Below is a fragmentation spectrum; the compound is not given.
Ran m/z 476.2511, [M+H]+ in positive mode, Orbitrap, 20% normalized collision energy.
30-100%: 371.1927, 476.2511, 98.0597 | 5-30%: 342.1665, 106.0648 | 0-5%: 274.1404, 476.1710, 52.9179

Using [M+H]+, the arithmetic 476.2511 - 1.0073 gives 475.2438 Da for M.
Tolerance 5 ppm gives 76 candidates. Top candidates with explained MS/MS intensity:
C29H31F2N3O +0.6 ppm, 99%
C24H29N9O2 -1.3 ppm, 99%
C23H33N5O6 +1.6 ppm, 99%
Explained-intensity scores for C29H31F2N3O and C24H29N9O2 are indistinguishable; the molecular formula is C29H31F2N3O (+0.6 ppm, RDBE 15).
Explaining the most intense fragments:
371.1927 C22H25F2N2O+, loss of C7H7N
342.1665 C21H22F2NO+, loss of C8H10N2
274.1404 C17H18F2N+, loss of C12H14N2O
106.0648 C7H8N+, loss of C22H24F2N2O
98.0597 C5H8NO+, loss of C24H24F2N2
Fragment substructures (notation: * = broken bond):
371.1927 *NC(=O)C1(*)CCN(CCCC(c2ccc(F)cc2)c2ccc(F)cc2)CC1
106.0648 *CN(*)c1ccccc1
The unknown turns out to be Fluspirilene; its formula is C29H31F2N3O and its SMILES is O=C1NCN(c2ccccc2)C12CCN(CCCC(c1ccc(F)cc1)c1ccc(F)cc1)CC2.
What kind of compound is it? Diphenylmethanes
